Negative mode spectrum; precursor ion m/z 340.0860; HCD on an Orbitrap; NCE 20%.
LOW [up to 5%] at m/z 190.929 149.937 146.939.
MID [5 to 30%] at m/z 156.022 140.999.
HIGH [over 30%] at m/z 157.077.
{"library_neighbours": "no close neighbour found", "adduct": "[M-H]-", "candidate_formulas": "C18H16ClN3O2 (+0.5 ppm), C10H14F3N5O5 (-4.2 ppm), C13H16ClF4N3O (+4.3 ppm); 38 CHNOPSFCl formulas within 5 ppm", "formula": "C18H16ClN3O2", "class": "Quinolines and derivatives", "smiles": "c1cccc2c(NC(=O)Nc3cc(Cl)ccc3OC)cc(C)nc12"}
